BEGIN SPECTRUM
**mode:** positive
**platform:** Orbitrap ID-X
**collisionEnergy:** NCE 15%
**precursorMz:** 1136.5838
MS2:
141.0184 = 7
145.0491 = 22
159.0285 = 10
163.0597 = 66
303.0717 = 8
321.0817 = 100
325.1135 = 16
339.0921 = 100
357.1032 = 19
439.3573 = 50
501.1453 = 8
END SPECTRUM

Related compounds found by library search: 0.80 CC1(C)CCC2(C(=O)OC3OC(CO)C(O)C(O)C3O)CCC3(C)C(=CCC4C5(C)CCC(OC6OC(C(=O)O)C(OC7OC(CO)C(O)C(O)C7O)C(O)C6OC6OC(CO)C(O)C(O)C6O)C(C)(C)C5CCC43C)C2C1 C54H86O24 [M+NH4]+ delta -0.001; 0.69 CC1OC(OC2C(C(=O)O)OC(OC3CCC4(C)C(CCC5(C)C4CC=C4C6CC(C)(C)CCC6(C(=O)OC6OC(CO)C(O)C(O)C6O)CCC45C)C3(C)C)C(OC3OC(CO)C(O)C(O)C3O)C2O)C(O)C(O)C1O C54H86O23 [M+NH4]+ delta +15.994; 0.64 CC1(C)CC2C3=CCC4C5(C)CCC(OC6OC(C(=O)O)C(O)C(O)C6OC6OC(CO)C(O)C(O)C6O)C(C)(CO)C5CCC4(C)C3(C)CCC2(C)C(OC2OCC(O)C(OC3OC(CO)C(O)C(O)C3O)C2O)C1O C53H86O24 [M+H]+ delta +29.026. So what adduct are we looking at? [M+NH4]+. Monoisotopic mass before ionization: 1118.5509. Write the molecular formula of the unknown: C54H86O24. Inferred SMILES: CC1(C)CCC2(C(=O)OC3OC(CO)C(O)C(O)C3O)CCC3(C)C(=CCC4C5(C)CCC(OC6OC(C(=O)O)C(OC7OC(CO)C(O)C(O)C7O)C(OC7OC(CO)C(O)C(O)C7O)C6O)C(C)(C)C5CCC43C)C2C1.
